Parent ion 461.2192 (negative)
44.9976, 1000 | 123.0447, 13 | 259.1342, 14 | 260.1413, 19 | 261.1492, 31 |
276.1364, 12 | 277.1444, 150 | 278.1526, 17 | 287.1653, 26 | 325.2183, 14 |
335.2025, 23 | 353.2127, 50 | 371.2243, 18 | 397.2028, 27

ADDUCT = [M+HCOO]-
FORMULA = C24H32O6
PRECURSOR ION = C25H33O8-
FRAGMENTS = 353.2127 C23H29O3-; 277.1444 C16H21O4-; 261.1492 C16H21O3-
NP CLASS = Terpenoids; Steroids
SMILES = CC12CCC(O)CC1CCC1C2C(=O)C(O)C2(C)C(c3ccc(=O)oc3)CCC12O
REPORTED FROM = Bufo gargarizans, Bufo bufo
INSTRUMENT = Orbitrap ID-X
COLLISION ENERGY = NCE 60%
